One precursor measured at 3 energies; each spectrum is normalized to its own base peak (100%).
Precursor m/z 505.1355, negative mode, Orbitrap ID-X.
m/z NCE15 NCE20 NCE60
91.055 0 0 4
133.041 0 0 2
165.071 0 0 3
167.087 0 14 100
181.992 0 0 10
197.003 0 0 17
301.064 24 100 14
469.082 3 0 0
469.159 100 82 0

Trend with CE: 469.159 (C28H25N2O3S-) dominant early, 167.087 (C13H11-) dominant late.
Which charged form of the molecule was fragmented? [M+Cl]-. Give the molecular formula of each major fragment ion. 469.159 C28H25N2O3S-; 197.003 C7H5N2O3S-; 167.087 C13H11-. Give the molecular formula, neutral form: C28H26N2O3S. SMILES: O=C(Nc1ccc(S(=O)(=O)NCCc2ccccc2)cc1)C(c1ccccc1)c1ccccc1. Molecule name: 2,2-diphenyl-N-(4-{[(2-phenylethyl)amino]sulfonyl}phenyl)acetamide.
